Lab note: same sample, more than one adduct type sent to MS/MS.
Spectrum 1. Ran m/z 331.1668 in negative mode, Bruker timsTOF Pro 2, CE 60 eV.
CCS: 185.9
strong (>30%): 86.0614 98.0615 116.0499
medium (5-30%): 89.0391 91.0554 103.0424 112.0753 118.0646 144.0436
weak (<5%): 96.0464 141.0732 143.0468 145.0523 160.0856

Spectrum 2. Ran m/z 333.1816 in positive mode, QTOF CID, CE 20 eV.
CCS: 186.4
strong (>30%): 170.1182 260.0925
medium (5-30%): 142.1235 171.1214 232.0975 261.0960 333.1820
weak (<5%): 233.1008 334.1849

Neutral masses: 332.1741 from 331.1668 as [M-H]-, 332.1743 from 333.1816 as [M+H]+.
- MolecularFormula: C18H24N2O4
- Annotate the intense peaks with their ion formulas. from the [M+H]+ precursor, 260.0925 C14H14NO4+; 232.0975 C13H14NO3+; 170.1182 C9H16NO2+; 142.1235 C8H16NO+
- Which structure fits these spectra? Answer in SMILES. CCN(CC)C(=O)CCCC(=O)N1Cc2ccc(C(=O)O)cc2C1
